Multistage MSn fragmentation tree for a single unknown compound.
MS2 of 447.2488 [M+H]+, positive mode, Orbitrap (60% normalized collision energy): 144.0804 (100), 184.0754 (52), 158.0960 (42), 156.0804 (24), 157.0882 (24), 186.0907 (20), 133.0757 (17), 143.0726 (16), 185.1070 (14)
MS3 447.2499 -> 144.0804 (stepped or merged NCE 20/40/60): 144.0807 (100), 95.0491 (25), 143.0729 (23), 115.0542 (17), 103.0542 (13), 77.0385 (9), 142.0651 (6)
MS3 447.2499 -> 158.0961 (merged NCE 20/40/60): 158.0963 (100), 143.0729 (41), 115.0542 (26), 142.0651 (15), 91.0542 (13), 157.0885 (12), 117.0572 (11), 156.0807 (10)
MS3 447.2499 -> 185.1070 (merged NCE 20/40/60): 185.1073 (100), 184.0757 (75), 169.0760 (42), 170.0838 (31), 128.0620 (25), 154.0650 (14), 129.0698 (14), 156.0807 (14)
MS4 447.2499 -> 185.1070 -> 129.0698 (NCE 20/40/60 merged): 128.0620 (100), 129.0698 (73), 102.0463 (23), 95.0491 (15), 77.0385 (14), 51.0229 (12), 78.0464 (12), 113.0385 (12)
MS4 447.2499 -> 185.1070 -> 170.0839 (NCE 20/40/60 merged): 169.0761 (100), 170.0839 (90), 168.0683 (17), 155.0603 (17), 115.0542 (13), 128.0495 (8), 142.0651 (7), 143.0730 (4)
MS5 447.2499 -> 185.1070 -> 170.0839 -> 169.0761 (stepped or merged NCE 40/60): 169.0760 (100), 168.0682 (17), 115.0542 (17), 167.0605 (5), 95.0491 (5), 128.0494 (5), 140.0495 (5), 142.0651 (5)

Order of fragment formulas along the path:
C25H31N6O2+ -(C15H21N5O2)-> C10H10N+
C25H31N6O2+ -(C14H19N5O2)-> C11H12N+
C25H31N6O2+ -(C13H18N4O2)-> C12H13N2+ -(C2H4N2)-> C10H9+
C25H31N6O2+ -(C13H18N4O2)-> C12H13N2+ -(CH3)-> C11H10N2+ -(H)-> C11H9N2+
From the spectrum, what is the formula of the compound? C25H30N6O2
Output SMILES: Cc1cc(C(=O)NC(C)C)ccc1NC(=O)c1nnn(-c2cccc3c2CCN(C)C3)c1C
